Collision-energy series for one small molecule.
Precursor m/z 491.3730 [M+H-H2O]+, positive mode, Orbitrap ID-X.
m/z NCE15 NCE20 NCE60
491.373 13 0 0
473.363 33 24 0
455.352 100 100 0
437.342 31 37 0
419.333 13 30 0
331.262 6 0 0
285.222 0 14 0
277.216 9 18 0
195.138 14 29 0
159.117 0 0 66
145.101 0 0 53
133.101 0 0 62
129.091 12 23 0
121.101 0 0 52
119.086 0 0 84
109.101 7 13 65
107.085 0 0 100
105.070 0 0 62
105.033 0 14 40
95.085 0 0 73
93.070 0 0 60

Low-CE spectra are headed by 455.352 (C30H47O3+); high-CE spectra are headed by 107.085 (C8H11+).
{"fragments": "473.363 C30H49O4+, 455.352 C30H47O3+, 437.342 C30H45O2+, 285.222 C20H29O+, 277.216 C18H29O2+, 195.138 C12H19O2+, 159.117 C12H15+, 145.101 C11H13+", "formula": "C30H52O6", "name": "Fasciculol C", "smiles": "CC(C)(O)C(O)CCC(CO)C1CCC2(C)C3=C(CC(O)C12C)C1(C)CC(O)C(O)C(C)(C)C1CC3"}
